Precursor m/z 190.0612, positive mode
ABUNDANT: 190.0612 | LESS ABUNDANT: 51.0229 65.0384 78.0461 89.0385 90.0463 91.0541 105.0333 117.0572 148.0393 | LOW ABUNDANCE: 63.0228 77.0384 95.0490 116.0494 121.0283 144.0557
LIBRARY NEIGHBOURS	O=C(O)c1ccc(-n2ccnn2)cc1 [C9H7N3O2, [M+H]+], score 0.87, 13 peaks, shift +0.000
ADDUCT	[M+H]+
FORMULA	C9H7N3O2
PRECURSOR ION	C9H8N3O2+
FRAGMENTS	121.0283 C7H5O2+; 105.0333 C7H5O+; 89.0385 C7H5+; 78.0461 C6H6+; 77.0384 C6H5+
GROUPS	carboxylic acid, benzene ring
SMILES	c1c(C(=O)O)cccc1-n1ccnn1
INSTRUMENT	Orbitrap ID-X, MSn scans merged into one pseudo-MS2
COLLISION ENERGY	NCE 20/40/45/60 merged
